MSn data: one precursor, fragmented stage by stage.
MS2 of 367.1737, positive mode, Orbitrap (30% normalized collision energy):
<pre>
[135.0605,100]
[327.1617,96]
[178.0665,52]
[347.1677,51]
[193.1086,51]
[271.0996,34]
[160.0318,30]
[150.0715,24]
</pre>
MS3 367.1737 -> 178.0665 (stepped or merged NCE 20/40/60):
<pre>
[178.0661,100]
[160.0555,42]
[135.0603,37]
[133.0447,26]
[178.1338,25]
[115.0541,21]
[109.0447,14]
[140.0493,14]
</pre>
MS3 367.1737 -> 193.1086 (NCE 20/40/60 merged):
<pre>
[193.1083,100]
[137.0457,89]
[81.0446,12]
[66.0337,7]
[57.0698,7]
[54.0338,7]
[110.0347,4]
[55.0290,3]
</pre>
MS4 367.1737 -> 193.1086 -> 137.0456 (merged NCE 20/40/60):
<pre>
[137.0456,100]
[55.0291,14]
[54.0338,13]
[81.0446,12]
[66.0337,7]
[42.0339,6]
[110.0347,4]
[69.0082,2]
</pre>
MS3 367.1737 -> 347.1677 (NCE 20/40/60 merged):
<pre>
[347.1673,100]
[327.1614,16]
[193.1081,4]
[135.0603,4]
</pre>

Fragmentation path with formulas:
C18H22F3N4O+ -(C8H13F2N3)-> C10H9FNO+
C18H22F3N4O+ -(C9H9F3)-> C9H13N4O+ -(C4H8)-> C5H5N4O+
C18H22F3N4O+ -(FH)-> C18H21F2N4O+
Which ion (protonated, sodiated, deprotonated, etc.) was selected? [M+H]+. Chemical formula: C18H21F3N4O. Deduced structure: CC(C)Cn1ncc(NC(=O)N2CCc3cc(F)ccc3C2)c1C(F)F.
